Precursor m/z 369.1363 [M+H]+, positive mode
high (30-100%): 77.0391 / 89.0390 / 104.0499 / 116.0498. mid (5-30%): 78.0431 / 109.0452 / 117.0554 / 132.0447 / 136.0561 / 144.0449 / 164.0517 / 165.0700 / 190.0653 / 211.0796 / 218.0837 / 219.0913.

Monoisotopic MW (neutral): 368.1285. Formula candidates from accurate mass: C19H17FN4O3 (+1.5 ppm), C10H23ClF2N4O6 (+4.4 ppm), C24H17FN2O (-9.4 ppm), C12H24ClF3N2O5 (-9.7 ppm); 105 CHNOPSFCl formulas within 10 ppm. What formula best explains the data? C19H17FN4O3. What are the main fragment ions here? 136.0561 C8H7FN+, 104.0499 C7H6N+, 77.0391 C6H5+. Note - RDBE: 13. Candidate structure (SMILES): CCOC(=O)CN(C(=O)c1cn(-c2ccccc2)nn1)c1ccccc1F. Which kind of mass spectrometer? Bruker timsTOF Pro 2. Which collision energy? 60 eV. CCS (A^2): 187.3.
